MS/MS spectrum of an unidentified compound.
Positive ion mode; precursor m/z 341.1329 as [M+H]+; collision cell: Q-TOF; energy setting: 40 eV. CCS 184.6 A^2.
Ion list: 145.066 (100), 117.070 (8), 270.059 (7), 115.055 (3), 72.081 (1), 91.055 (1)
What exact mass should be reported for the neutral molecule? 340.1245
Precursor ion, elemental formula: C19H21N2O2S+
The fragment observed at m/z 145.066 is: C10H9O+
State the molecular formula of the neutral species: C19H20N2O2S
Index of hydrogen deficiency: 11
Structure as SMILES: CN(C(=O)c1ccsc1NC(=O)c1ccc2c(c1)CCC2)C1CC1
